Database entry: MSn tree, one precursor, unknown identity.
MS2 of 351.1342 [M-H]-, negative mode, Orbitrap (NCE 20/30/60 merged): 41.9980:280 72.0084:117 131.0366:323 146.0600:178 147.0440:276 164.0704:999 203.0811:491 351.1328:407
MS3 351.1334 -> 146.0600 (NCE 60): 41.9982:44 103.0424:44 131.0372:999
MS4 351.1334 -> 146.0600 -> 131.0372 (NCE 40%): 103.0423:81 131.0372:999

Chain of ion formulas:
C20H19N2O4- -(C11H11NO3)-> C9H8NO- -(CH3)-> C8H5NO-
What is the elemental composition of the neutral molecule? C20H20N2O4. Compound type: Amino acids, peptides, and analogues. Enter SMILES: COc1ccc2c(ccn2CC(=O)NC(Cc2ccccc2)C(=O)O)c1.
